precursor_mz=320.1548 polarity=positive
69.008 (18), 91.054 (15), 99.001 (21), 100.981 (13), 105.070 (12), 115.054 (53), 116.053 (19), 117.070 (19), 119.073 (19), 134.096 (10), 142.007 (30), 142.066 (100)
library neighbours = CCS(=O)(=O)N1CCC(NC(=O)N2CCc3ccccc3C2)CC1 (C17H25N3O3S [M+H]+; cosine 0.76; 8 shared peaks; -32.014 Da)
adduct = [M+H]+
candidate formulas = C15H21N5OS (+2.6 ppm), C13H23FN3O3P (+4.4 ppm), C14H25NO5S (+6.8 ppm); 31 CHNOPSFCl formulas within 10 ppm
formula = C15H21N5OS
fragments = 142.066 C10H8N+; 142.007 C4H4N3OS+; 117.070 C9H9+; 115.054 C9H7+; 105.070 C8H9+; 99.001 C3H3N2S+; 91.054 C7H7+; 69.008 C2HN2O+
diagnostic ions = 91.054 = benzyl/tropylium
rdbe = 8
smiles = s1c(C)nnc1NC(=O)NCC(c1ccc(C)cc1)N(C)C
instrument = Bruker timsTOF Pro 2
collision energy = 60 eV
ccs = 178.2
